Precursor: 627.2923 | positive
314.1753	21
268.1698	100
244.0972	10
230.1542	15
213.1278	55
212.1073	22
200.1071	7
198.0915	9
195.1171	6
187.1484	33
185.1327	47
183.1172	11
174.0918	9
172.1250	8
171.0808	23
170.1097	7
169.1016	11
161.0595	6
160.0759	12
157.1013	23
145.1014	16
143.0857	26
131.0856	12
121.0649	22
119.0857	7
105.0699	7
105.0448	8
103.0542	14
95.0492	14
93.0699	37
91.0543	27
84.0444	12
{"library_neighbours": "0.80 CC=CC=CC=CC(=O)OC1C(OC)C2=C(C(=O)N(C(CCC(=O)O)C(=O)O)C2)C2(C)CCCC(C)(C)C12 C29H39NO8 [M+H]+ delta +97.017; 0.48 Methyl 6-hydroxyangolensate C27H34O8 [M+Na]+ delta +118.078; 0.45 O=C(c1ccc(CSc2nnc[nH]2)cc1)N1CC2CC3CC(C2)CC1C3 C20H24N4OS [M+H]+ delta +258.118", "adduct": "[M+H-H2O]+", "formula": "C33H44N2O11", "precursor_ion": "C33H43N2O10+", "fragments": "213.1278 C15H17O+; 187.1484 C14H19+; 185.1327 C14H17+; 171.0808 C12H11O+; 157.1013 C12H13+; 143.0857 C11H11+; 93.0699 C7H9+; 91.0543 C7H7+", "class": "Pentacarboxylic acids and derivatives", "smiles": "C(=CC=CC=CC)C(=O)OC1C(NC(CCC(=O)O)C(=O)O)C2=C(C(=O)N(C(CCC(=O)O)C(=O)O)C2)C2(C)CCCC(C)(C)C12", "instrument": "Orbitrap ID-X", "collision_energy": "NCE 60"}
